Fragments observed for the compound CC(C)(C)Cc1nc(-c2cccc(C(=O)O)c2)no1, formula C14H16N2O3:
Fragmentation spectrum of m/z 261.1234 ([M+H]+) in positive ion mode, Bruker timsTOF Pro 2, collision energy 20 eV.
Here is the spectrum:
**S [>30%]** 71.0858 [C5H11+]	99.0807	261.1230 [C14H17N2O3+]
**M [5-30%]** 145.0404 [C8H5N2O+]	163.0508 [C8H7N2O2+]
CCS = 163.6
